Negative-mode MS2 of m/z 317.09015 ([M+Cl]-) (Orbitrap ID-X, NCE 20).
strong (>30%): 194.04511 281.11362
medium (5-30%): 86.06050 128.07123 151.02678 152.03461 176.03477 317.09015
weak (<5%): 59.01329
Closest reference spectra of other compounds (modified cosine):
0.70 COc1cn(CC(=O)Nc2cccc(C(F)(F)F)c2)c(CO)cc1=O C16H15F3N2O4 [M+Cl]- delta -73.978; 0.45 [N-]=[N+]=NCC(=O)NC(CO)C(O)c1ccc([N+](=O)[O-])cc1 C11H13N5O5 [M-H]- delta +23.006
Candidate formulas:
C8H19ClN6O3 (+0.1 ppm), C16H23ClS (-0.5 ppm), C13H18N2O5 (-2.9 ppm), C12H24FO2PS (-4.0 ppm); 11 CHNOPSFCl formulas within 5 ppm
What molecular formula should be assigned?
C13H18N2O5
How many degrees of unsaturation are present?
6
So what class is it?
Benzenoids / Benzene and substituted derivatives
What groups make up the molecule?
amide, alcohol, nitro, benzene ring
Substance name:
Corynecin III
What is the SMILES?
CC(C)C(=O)NC(CO)C(O)c1ccc([N+](=O)[O-])cc1
